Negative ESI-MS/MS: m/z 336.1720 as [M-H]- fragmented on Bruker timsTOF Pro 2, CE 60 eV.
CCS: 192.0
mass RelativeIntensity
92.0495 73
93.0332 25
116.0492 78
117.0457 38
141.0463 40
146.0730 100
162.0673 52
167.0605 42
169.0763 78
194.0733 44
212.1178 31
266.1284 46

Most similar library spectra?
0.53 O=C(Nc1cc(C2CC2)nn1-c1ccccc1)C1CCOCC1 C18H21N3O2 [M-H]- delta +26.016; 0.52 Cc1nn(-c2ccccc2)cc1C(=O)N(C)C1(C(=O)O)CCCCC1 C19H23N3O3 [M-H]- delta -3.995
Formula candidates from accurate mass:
C20H23N3O2 (+0.7 ppm), C10H21F2N9O2 (+1.9 ppm), C12H27N5O4S (+2.7 ppm); 29 CHNOPSFCl formulas within 10 ppm
Give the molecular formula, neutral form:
C20H23N3O2
State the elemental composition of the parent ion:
C20H22N3O2-
Q: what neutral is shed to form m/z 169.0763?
C9H13NO2
SMILES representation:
O=C(Nc1cc(CC2CC2)nn1-c1ccccc1)C1CC12CCOC2
